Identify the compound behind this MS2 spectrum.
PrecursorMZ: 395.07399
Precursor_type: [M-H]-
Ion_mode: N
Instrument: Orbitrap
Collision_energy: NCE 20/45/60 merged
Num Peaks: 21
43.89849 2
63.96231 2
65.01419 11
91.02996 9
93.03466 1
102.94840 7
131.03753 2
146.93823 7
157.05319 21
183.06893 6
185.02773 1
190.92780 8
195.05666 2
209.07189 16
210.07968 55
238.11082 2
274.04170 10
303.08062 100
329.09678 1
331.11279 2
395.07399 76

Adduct [M-H]- -> M = 395.07399 + 1.0073 = 396.0813 Da
Q: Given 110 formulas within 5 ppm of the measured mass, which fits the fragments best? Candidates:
C17H20N2O5S2 -0.2 ppm, 91%
C15H14F2N6O3S -0.9 ppm, 91%
C11H18F5N4O2PS +1.1 ppm, 90%
Result: C17H20N2O5S2 (-0.2 ppm, RDBE 9). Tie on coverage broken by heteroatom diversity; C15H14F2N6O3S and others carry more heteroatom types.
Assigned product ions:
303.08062 C15H15N2O3S-, loss of C2H4O2S
274.04170 C13H10N2O3S-, loss of C4H9O2S
Fragment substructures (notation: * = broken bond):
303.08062 *CN(*)c1cccc(NS(=O)(=O)c2ccc(OCC)cc2)c1
With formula C17H20N2O5S2, the structure that explains the spectrum is CCOc1ccc(S(=O)(=O)Nc2cccc(N3CCCS3(=O)=O)c2)cc1.
